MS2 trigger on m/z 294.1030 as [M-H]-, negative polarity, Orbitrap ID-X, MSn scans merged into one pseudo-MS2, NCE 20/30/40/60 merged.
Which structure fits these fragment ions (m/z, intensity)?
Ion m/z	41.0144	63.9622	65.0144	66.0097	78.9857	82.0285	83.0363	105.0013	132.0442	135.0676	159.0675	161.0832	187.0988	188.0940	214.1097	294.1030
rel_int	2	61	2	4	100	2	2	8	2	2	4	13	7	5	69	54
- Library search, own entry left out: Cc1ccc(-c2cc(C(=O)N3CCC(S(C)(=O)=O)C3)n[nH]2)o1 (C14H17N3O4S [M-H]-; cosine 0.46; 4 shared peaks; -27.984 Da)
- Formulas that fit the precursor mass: C12H17N5O2S (-0.1 ppm), C13H23Cl2NO2 (-1.0 ppm), C12H14F5N3 (-1.7 ppm); 14 CHNOPSFCl formulas within 5 ppm
- Molecular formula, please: C12H17N5O2S
- What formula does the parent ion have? C12H16N5O2S-
- Product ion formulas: 214.1097 C11H12N5-, 188.0940 C9H10N5-, 187.0988 C10H11N4-, 161.0832 C8H9N4-, 159.0675 C8H7N4-, 105.0013 C3H5O2S-, 78.9857 CH3O2S-, 63.9622 O2S-
- Compute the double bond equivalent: 7
- Which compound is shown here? 3-methanesulfonyl-1-{5-propyl-[1,2,4]triazolo[1,5-a]pyrimidin-7-yl}azetidine
- Structure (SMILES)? C1C(S(C)(=O)=O)CN1c1cc(CCC)nc2ncnn12
